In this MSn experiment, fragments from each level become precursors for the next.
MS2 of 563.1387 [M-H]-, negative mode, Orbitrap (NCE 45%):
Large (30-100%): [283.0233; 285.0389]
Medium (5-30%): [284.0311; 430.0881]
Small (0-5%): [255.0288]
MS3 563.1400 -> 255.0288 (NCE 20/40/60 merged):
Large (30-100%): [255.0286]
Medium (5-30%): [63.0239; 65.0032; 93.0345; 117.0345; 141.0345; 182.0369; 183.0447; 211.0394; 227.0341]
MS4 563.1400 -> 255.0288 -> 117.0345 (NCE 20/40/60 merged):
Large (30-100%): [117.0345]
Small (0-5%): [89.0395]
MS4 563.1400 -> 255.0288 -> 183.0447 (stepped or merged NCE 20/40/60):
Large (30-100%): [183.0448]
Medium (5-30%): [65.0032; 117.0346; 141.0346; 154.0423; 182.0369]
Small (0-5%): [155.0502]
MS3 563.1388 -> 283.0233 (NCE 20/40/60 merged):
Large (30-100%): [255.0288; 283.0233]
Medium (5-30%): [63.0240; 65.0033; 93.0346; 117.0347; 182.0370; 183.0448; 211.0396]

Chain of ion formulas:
C26H27O14- -(C12H20O9)-> C14H7O5-
C26H27O14- -(C11H20O8)-> C15H7O6-
Predicted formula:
C26H28O14
2D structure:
CC1OC(Oc2cc(O)c3c(=O)c(OC4OCC(O)C(O)C4O)c(-c4ccc(O)cc4)oc3c2)C(O)C(O)C1O
Which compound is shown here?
Kaenpferol 3-xyloside 7-rhamnoside
